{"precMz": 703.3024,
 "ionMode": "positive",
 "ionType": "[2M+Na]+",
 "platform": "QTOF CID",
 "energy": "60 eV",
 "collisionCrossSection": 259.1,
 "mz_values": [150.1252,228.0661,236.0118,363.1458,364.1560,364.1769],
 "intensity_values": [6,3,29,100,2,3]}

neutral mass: 340.1569
formula: C15H24N4O3S
fragments: 363.1458 C15H24N4NaO3S+; 150.1252 C8H17NNa+
groups: sulfonamide, urea, pyridine
name: 3,3-dimethyl-N-[5-(methylsulfamoyl)pyridin-2-yl]-2-(propan-2-yl)azetidine-1-carboxamide
smiles: CNS(=O)(=O)c1ccc(NC(=O)N2CC(C)(C)C2C(C)C)nc1
